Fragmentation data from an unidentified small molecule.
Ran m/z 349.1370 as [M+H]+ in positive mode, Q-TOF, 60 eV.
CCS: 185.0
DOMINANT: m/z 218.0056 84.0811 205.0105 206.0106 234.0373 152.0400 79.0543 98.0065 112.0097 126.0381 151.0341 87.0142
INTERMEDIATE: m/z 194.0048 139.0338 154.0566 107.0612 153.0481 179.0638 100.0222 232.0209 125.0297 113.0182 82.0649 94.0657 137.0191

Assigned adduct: [M+H]+. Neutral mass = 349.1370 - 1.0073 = 348.1297 Da.
Formula: C13H24N4O3S2, +2.1 ppm, RDBE 4 (one of 85 candidates at 10 ppm).
Key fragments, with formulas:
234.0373 C7H12N3O2S2+, loss of C6H13NO
218.0056 C6H8N3O2S2+, loss of C7H17NO
205.0105 C6H9N2O2S2+, loss of C7H16N2O
152.0400 C7H8N2S+, loss of C6H17N2O3S
84.0811 C5H10N+, loss of C8H15N3O3S2
Bond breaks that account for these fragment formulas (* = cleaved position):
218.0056 *CN(C*)c1nc(C)c(S(N)(=O)=O)s1
The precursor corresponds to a C13H24N4O3S2 species with structure C1C(C)N(CCOC)C(C)CN1c1nc(C)c(S(N)(=O)=O)s1.
